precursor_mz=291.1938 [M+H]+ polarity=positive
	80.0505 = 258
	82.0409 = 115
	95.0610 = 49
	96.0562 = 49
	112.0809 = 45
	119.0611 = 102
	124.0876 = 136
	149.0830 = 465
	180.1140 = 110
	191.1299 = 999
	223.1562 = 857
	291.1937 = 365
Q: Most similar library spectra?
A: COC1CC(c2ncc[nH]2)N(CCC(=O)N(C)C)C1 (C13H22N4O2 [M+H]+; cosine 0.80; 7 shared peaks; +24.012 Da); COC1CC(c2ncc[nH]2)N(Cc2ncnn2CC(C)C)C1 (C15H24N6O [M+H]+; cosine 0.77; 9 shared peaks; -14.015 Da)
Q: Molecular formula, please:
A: C14H22N6O
Q: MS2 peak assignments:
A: 223.1562 C11H19N4O+, 191.1299 C10H15N4+, 180.1140 C9H14N3O+, 149.0830 C7H9N4+, 124.0876 C6H10N3+, 119.0611 C7H7N2+, 82.0409 C3H4N3+, 80.0505 C5H6N+
Q: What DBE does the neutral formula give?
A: 7
Q: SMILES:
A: CCCn1ncnc1CN1CC(OC)CC1c1ncc[nH]1
Q: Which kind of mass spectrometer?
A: Bruker timsTOF Pro 2
Q: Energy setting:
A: 20/40/60 eV combined
Q: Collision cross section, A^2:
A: 168.4
